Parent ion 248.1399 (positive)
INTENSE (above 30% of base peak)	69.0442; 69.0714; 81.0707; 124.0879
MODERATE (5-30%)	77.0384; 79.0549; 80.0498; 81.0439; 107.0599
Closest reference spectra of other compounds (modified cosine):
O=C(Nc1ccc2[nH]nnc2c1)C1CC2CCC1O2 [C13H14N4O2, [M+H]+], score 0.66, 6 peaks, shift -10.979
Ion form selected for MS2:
[M+H-NH3]+
Deduce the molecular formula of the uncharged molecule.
C13H20N4O2
Key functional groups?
amide, pyrazole
Deduced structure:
CC(Cn1cccn1)(NC(=O)C1CCCC1)C(N)=O
Which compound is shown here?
2-(cyclopentylformamido)-2-methyl-3-(1H-pyrazol-1-yl)propanamide
Instrument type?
Bruker timsTOF Pro 2
CE:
60 eV
CCS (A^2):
160.7
